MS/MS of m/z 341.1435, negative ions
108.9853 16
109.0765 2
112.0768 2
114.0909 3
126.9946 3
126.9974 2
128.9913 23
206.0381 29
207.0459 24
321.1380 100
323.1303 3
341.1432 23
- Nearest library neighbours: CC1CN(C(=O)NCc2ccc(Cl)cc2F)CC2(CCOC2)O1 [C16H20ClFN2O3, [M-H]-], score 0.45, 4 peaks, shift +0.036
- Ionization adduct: [M-H]-
- Empirical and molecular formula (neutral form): C17H24ClFN2O2
- Write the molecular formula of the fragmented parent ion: C17H23ClFN2O2-
- Propose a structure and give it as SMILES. CC(C)C(NC(=O)N1CCCC(CO)C1)c1ccc(Cl)cc1F
- Instrument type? Bruker timsTOF Pro 2
- Which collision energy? stepped 20/40/60 eV
- Collision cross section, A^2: 180.0
